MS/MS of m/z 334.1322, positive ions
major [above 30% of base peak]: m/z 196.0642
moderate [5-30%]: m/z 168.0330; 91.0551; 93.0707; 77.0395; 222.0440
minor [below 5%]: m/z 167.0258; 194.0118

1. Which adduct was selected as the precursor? [M+H]+
2. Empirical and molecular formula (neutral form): C17H20ClN3O2
3. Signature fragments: 77.0395 = phenyl
4. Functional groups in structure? amide; benzene ring; imidazole; aryl chloride
5. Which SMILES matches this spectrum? CCn1c(NC(=O)C2CC23CCOCC3)nc2cc(Cl)ccc21
6. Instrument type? Bruker timsTOF Pro 2
7. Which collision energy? 40 eV
8. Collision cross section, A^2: 178.1
